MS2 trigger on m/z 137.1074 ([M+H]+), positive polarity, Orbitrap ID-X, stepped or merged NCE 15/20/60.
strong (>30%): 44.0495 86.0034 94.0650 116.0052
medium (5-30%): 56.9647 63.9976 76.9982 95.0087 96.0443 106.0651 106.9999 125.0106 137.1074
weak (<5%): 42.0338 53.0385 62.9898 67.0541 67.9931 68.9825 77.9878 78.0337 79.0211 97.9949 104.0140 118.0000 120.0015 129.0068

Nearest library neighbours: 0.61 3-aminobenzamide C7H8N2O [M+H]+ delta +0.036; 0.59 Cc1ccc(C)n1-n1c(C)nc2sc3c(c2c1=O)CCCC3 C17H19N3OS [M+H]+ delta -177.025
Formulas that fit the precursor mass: C8H12N2 (+0.6 ppm)
Which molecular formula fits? C8H12N2
Likely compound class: Organic nitrogen compounds > Organonitrogen compounds > Amines
Metabolite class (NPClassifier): Alkaloids > Nicotinic acid alkaloids > Pyridine alkaloids
Annotated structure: CNCCc1ccccn1
Compound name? betahistine
Which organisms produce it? Caenorhabditis elegans
